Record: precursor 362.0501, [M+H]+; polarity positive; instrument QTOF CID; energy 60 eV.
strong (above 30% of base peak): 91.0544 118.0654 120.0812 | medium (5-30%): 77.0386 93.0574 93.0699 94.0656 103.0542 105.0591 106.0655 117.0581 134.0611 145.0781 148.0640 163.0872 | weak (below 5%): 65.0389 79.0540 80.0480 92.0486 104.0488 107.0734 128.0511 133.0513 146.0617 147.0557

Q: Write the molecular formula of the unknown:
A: C16H16BrN3O2
Q: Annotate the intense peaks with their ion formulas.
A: 148.0640 C8H8N2O+; 120.0812 C8H10N+; 118.0654 C8H8N+; 117.0581 C8H7N+; 106.0655 C7H8N+; 103.0542 C8H7+; 91.0544 C7H7+; 77.0386 C6H5+
Q: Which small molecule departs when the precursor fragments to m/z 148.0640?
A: C8H9BrNO
Q: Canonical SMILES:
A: c1cc(Br)ccc1NC(=O)CNc1cccc(C(N)=O)c1C
